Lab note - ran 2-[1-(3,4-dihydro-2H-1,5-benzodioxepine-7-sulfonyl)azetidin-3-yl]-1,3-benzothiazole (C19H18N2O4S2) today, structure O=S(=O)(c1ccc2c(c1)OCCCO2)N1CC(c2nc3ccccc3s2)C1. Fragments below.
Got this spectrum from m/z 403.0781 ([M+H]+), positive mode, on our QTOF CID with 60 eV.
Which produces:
107.014 66
109.011 276
136.022 20
149.060 25
162.038 999
174.038 22
CCS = 194.9
